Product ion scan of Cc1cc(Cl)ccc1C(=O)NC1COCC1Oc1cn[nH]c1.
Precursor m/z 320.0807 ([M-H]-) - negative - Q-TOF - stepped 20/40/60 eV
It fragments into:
82.016 22
110.036 6
121.040 11 C6H5N2O-
125.017 9 C7H6Cl-
151.050 3 C7H7N2O2-
168.022 90 C8H7ClNO-
169.006 17
209.021 5
210.033 42 C10H9ClNO2-
239.071 4
249.046 7
290.069 12 C14H13ClN3O2-
320.081 100 C15H15ClN3O3-
CCS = 182.7
